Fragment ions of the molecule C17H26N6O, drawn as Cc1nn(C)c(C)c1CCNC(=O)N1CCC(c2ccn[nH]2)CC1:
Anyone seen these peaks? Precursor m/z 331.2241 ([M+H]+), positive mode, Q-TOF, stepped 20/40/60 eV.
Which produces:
[
80.0510 0.06 C5H6N+,
81.0455 0.30 C4H5N2+,
94.0654 0.04 C6H8N+,
95.0610 0.09 C5H7N2+,
107.0610 0.13 C6H7N2+,
108.0813 0.08 C7H10N+,
109.0771 0.05 C6H9N2+,
119.0614 0.03 C7H7N2+,
120.0690 0.03 C7H8N2+,
121.0768 0.07 C7H9N2+,
133.0760 0.05 C8H9N2+,
135.0923 0.85 C8H11N2+,
137.1082 0.71 C8H13N2+,
149.0715 0.04 C8H9N2O+,
150.1032 0.16 C8H12N3+,
152.1188 1.00 C8H14N3+,
154.1347 0.37 C8H16N3+,
178.0979 0.64 C9H12N3O+,
180.1137 0.17 C9H14N3O+,
331.2242 1.00 C17H27N6O+
]
